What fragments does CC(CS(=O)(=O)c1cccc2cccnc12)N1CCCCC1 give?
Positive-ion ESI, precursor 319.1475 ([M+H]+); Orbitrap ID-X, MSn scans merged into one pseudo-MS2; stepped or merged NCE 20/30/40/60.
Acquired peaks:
<mzs>319.148 234.058 224.038 206.027 205.043 178.032 112.112 69.070 56.049 55.054 41.039</mzs>
<intensities>5 28 4 9 13 5 100 9 16 4 4</intensities>
